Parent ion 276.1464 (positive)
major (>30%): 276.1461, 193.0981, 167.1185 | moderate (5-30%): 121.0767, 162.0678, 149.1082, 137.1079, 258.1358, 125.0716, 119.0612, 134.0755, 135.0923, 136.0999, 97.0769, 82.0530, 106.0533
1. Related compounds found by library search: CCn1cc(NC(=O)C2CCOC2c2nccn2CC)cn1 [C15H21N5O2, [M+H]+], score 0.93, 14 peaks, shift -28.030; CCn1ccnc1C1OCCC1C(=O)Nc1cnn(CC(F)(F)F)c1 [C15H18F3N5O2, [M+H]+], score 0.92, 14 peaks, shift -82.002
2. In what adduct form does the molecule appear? [M+H]+
3. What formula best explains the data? C13H17N5O2
4. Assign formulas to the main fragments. 193.0981 C10H13N2O2+, 167.1185 C9H15N2O+, 162.0678 C8H8N3O+, 149.1082 C9H13N2+, 121.0767 C7H9N2+
5. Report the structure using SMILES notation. O1CCC(C(=O)Nc2cn[nH]c2)C1c1nccn1CC
6. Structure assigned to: (2R,3R)-2-(1-ethyl-1H-imidazol-2-yl)-N-(1H-pyrazol-4-yl)oxolane-3-carboxamide
7. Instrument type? Bruker timsTOF Pro 2
8. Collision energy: stepped 20/40/60 eV
9. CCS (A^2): 165.5
